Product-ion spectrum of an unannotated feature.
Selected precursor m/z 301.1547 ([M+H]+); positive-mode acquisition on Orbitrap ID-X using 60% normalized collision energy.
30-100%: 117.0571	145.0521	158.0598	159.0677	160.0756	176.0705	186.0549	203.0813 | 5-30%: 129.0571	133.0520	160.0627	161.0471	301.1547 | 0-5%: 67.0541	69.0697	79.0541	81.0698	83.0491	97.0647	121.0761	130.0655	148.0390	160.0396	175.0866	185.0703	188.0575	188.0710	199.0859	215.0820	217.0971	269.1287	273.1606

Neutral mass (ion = [M+H]+): 301.1547 - 1.0073 = 300.1474 Da.
Mass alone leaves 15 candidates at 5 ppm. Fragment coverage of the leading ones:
C17H20N2O3 +0.1 ppm, 100%
C8H22FN6O3P -0.3 ppm, 73%
C10H20N8OS -2.2 ppm, 82%
Result: C17H20N2O3 explains the most MS/MS signal at +0.1 ppm, RDBE 9.
How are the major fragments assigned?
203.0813 C11H11N2O2+, loss of C6H10O
186.0549 C11H8NO2+, loss of C6H13NO
160.0756 C10H10NO+, loss of C7H11NO2
160.0627 C9H8N2O+, loss of C8H13O2
159.0677 C10H9NO+, loss of C7H12NO2
158.0598 C10H8NO+, loss of C7H13NO2
145.0521 C9H7NO+, loss of C8H14NO2
129.0571 C9H7N+, loss of C8H14NO3
117.0571 C8H7N+, loss of C9H14NO3
Spectrum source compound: O1CCC(CNC(=O)c2ccnc3ccc(OC)cc23)CC1, C17H20N2O3.
